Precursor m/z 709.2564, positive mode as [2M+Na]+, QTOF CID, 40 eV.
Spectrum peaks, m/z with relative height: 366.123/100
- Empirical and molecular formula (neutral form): C18H18FN3O3
